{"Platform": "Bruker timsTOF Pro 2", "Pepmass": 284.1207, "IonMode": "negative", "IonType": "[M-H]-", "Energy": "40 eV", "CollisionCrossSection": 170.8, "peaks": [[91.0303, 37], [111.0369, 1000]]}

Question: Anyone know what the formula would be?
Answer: C16H16FN3O
Question: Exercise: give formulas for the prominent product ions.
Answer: 111.0369 C5H4FN2-, 91.0303 C5H3N2-
Question: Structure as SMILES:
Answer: O=C(NCC1CC1c1ccccc1)Nc1ccncc1F
